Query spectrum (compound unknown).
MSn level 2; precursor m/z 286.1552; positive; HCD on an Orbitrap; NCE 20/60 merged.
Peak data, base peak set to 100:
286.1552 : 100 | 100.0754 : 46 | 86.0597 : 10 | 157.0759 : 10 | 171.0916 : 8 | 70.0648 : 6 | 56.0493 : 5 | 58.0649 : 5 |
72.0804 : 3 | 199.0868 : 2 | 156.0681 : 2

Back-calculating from [M+H-H2O]+, 286.1552 + 17.0033 yields a neutral mass of 303.1585 Da.
Considering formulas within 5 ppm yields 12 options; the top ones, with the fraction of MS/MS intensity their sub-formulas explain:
C8H23ClFN7O2 -0.3 ppm, 79%
C16H21N3O3 +0.6 ppm, 100%
C10H22N7O2P +4.1 ppm, 90%
Since C16H21N3O3 explains more fragment intensity than any rival, it was chosen (+0.6 ppm, RDBE 8).
Fragment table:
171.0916 C11H11N2+, loss of C5H9NO2
157.0759 C10H9N2+, loss of C6H11NO2
100.0754 C5H10NO+, loss of C11H10N2O; methylene-morpholinium
86.0597 C4H8NO+, loss of C12H12N2O
70.0648 C4H8N+, loss of C12H12N2O2
58.0649 C3H8N+, loss of C13H12N2O2
56.0493 C3H6N+, loss of C13H14N2O2
Annotated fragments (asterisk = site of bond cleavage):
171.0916 *Cn1c(C(*)CC)nc2ccccc21
157.0759 *C(CC)c1nc2ccccc2n1*
86.0597 *N1CCOCC1
The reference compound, C1CN(C(=O)Cn2c(C(O)CC)nc3ccccc32)CCO1, has the formula C16H21N3O3.
